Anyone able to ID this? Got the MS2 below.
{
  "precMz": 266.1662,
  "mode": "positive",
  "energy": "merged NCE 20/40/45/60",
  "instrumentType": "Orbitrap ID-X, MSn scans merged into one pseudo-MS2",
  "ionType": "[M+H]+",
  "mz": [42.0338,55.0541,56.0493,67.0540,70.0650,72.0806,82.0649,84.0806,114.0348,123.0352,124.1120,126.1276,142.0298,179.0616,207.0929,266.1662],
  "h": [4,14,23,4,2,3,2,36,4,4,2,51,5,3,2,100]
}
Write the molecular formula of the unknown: C14H20FN3O
Which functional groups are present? amide; tertiary amine; pyridine; piperidine; aryl fluoride
In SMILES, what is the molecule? CC(C)N1CCC(NC(=O)c2ccc(F)cn2)CC1
